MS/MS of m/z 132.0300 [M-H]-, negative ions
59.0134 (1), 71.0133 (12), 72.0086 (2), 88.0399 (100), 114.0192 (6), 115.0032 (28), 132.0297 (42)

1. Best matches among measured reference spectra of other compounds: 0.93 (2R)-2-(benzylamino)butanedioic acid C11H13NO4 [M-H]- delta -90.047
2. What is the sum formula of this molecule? C4H7NO4
3. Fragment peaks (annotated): 115.0032 C4H3O4-, 88.0399 C3H6NO2-, 71.0133 C3H3O2-
4. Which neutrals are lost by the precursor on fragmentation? H3N (ammonia) to 115.0032; CO2 (carbon dioxide) to 88.0399
5. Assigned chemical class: Amino acids, peptides, and analogues
6. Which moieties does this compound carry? carboxylic acid; primary amine
7. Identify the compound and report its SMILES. NC(CC(=O)O)C(=O)O
8. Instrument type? Orbitrap ID-X
9. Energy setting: NCE 20
